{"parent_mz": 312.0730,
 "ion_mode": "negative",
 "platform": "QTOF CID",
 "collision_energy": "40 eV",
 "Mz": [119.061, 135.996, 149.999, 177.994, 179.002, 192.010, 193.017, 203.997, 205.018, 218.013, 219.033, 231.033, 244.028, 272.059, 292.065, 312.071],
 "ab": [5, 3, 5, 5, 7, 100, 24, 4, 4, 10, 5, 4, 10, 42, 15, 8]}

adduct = [M-H]-
precursor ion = C14H13ClF2N3O-
fragments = 292.065 C14H12ClFN3O-, 272.059 C14H11ClN3O-, 244.028 C12H7ClN3O-, 218.013 C10H5ClN3O-, 193.017 C9H6ClN2O-, 192.010 C9H5ClN2O-, 179.002 C8H4ClN2O-, 149.999 C7H3ClN2-
neutral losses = FH (hydrogen fluoride) to 292.065
formula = C14H14ClF2N3O
smiles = O=c1[nH]c(CN2CCCC2C(F)F)nc2ccc(Cl)cc12
